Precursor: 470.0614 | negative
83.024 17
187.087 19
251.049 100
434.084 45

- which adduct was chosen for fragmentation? [M+Cl]-
- exact_mass_neutral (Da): 435.0923
- Determine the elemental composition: C19H21N3O5S2
- formula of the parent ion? C19H21ClN3O5S2-
- Neutral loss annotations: ClH (hydrogen chloride) to 434.084
- 2D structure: Cc1ccc(S(=O)(=O)Cc2noc(CCNS(=O)(=O)c3ccc(C)cc3)n2)cc1
- Which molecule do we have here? 4-METHYL-N-(2-{3-[(4-METHYLBENZENESULFONYL)METHYL]-1,2,4-OXADIAZOL-5-YL}ETHYL)BENZENE-1-SULFONAMIDE
- Which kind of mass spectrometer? Orbitrap ID-X
- CE: NCE 20%
